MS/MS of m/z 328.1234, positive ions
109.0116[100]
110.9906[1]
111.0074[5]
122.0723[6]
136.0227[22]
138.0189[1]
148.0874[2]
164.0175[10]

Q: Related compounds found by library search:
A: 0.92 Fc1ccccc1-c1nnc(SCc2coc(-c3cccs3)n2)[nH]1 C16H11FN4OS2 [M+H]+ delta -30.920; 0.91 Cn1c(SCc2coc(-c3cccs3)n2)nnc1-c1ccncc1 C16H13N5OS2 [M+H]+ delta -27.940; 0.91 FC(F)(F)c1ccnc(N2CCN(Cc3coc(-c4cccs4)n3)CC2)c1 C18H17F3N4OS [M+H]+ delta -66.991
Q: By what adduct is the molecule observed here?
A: [M+H]+
Q: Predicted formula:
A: C16H17N5OS
Q: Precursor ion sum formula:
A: C16H18N5OS+
Q: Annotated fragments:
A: 164.0175 C8H6NOS+; 136.0227 C7H6NS+; 122.0723 C6H8N3+
Q: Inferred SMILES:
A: c1csc(-c2nc(CN3CCN(c4cnccn4)CC3)co2)c1
Q: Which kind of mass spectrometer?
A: Bruker timsTOF Pro 2
Q: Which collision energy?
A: 40 eV
Q: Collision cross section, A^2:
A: 179.7
